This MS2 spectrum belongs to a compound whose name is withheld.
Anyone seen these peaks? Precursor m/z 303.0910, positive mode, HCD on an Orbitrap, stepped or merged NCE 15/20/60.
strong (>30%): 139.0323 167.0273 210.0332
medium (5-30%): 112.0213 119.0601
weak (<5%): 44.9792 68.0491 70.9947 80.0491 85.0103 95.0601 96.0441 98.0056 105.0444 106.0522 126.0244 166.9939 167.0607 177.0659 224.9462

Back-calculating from [M+H]+, 303.0910 - 1.0073 yields a neutral mass of 302.0837 Da.
At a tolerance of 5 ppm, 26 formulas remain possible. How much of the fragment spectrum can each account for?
C14H14N4O2S -0.1 ppm, 100%
C13H16ClFN2O3 +1.2 ppm, 95%
C10H17ClF2N2O4 -2.5 ppm, 89%
C9H15ClN8S +2.8 ppm, 77%
C11H15FN4O3S -3.9 ppm, 100%
Tie-break: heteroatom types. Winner C14H14N4O2S (-0.1 ppm, RDBE 10); runner-up C11H15FN4O3S needs more element kinds.
Interpretation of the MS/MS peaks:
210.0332 C8H8N3O2S+, loss of C6H7N
167.0273 C7H7N2OS+, loss of C7H8N2O
139.0323 C6H7N2S+, loss of C8H8N2O2
126.0244 C5H6N2S+, loss of C9H9N2O2
119.0601 C7H7N2+, loss of C7H8N2O2S
95.0601 C5H7N2+, loss of C9H8N2O2S
These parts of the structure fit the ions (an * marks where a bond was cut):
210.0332 *C(=O)NC(=O)CSc1ccc(C)nn1
167.0273 *C(=O)CSc1ccc(C)nn1
139.0323 *CSc1ccc(C)nn1
126.0244 *Sc1ccc(C)nn1
ID: Cc1ccc(SCC(=O)NC(=O)Nc2ccccc2)nn1  FORMULA: C14H14N4O2S
